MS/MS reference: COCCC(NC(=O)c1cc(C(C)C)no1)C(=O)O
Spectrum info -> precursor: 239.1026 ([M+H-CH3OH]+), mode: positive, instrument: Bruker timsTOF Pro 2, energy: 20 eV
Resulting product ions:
110.061 31
123.056 43
138.056 87
151.051 894
181.097 41
193.098 397
197.056 721
239.104 999
